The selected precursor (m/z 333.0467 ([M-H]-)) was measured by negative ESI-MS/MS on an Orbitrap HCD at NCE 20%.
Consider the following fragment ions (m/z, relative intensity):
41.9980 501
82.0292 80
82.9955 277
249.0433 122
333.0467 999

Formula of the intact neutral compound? C16H15ClN2O2S
For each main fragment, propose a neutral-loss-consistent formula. 249.0433 C12H10ClN2O2-, 82.9955 C4H3S-, 82.0292 C4H4NO-, 41.9980 CNO-
SMILES: O=C(NCC1CC(=O)N(c2ccc(Cl)cc2)C1)c1cccs1
